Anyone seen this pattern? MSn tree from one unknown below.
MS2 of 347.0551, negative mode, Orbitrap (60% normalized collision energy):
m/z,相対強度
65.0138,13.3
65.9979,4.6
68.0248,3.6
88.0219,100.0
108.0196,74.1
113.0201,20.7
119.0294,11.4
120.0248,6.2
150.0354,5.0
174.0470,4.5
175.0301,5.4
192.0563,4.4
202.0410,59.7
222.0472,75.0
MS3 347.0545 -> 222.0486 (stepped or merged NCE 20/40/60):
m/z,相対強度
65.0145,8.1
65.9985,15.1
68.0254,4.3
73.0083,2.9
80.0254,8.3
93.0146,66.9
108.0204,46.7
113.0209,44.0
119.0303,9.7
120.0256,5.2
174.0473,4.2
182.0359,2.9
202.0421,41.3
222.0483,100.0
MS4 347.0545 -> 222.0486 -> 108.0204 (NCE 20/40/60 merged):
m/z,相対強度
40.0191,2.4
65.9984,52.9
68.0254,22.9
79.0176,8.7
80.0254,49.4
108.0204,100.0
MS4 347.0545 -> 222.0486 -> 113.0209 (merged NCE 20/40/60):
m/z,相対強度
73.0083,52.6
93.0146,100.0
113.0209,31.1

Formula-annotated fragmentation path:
C13H14ClF2N4OS- -(C3H8ClNS)-> C10H6F2N3O- -(C6H4F2)-> C4H2N3O-
C13H14ClF2N4OS- -(C3H8ClNS)-> C10H6F2N3O- -(C4H3N3O)-> C6H3F2-
Precursor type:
[M+Cl]-
Chemical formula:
C13H14F2N4OS
Inferred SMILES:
CC(C(N)=S)C(O)(Cn1cncn1)c1cc(F)ccc1F
